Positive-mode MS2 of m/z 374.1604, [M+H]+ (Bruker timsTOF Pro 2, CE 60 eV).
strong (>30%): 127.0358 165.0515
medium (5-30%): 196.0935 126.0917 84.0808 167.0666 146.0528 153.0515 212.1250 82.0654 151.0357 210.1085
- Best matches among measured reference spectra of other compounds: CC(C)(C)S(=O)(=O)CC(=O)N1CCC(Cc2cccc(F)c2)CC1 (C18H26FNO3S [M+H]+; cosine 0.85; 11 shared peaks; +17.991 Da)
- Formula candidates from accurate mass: C18H25F2NO3S (+2.2 ppm), C15H30Cl2FN3S (+2.6 ppm), C16H27F4NS2 (+2.7 ppm), C19H18F3N5 (+4.5 ppm), C16H25ClFN5S (+7.5 ppm); 75 CHNOPSFCl formulas within 10 ppm
- Identify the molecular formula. C18H25F2NO3S
- Which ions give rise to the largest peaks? 196.0935 C11H12F2N+, 165.0515 C10H7F2+, 127.0358 C7H5F2+, 126.0917 C7H12NO+, 84.0808 C5H10N+
- Which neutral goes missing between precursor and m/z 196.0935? C7H14O3S
- Ring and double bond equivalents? 6
- Enter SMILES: CC(C)CS(=O)(=O)CC(=O)N1CCC(Cc2ccc(F)c(F)c2)CC1
